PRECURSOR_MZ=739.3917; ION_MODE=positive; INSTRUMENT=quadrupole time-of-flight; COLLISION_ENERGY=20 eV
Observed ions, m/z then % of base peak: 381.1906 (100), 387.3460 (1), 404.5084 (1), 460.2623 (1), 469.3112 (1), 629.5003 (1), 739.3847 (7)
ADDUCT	[2M+Na]+
NEUTRAL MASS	358.2005
FORMULA	C19H26N4O3
